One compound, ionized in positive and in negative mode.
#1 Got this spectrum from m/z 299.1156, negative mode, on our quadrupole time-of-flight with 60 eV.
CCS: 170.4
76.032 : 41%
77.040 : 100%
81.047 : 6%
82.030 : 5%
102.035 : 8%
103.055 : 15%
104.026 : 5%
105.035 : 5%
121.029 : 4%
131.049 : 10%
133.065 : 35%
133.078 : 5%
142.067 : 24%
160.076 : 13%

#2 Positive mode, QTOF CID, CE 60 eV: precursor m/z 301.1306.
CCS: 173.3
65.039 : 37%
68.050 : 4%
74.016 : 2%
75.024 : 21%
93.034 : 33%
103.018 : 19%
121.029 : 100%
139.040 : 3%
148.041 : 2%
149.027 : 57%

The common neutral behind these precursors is 300.1229 from 299.1156 as [M-H]-, 300.1233 from 301.1306 as [M+H]+.
1. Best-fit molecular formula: C15H16N4O3
2. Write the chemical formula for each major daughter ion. from the [M+H]+ precursor, 149.027 C11H3N+, 121.029 C7H5O2+, 103.018 C7H3O+, 93.034 C6H5O+, 75.024 C6H3+
3. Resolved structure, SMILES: Cn1cc(CN(C(=O)c2ccc(C(=O)O)cc2)C2CC2)nn1
